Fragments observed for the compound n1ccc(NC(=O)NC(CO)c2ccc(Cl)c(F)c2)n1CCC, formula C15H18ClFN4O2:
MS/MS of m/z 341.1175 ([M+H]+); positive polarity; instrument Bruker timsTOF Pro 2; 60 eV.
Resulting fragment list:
155.0069 5
126.1032 5
120.0377 6
110.0355 95
109.0451 5
84.0565 100
82.0408 19
CCS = 178.5
